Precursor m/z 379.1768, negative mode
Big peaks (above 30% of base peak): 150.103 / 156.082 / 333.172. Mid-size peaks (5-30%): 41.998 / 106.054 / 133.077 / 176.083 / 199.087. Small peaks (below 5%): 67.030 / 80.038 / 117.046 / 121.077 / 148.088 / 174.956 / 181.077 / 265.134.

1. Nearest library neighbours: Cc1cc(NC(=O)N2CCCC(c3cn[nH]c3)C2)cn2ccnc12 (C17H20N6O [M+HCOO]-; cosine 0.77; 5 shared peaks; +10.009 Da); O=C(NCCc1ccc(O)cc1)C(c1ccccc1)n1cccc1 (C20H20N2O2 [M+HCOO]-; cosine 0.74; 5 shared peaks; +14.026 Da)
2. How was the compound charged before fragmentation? [M+HCOO]-
3. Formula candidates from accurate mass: C15H22F4N4 (+1.6 ppm), C16H27FO6 (-1.7 ppm), C19H26O5 (+1.7 ppm), C20H22N4O (-2.3 ppm), C13H19FN10 (+2.3 ppm); 16 CHNOPSFCl formulas within 5 ppm
4. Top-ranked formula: C20H22N4O
5. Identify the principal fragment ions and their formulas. 333.172 C20H21N4O-; 176.083 C9H10N3O-; 156.082 C11H10N-; 150.103 C8H12N3-; 41.998 CNO-
6. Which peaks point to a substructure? 41.998 = cyanate
7. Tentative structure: O=C(c1ccc(Cc2ccccc2)[nH]1)N1CCCCC1c1ncc[nH]1
8. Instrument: Orbitrap ID-X, MSn scans merged into one pseudo-MS2
9. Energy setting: NCE 15/20/40/60 merged
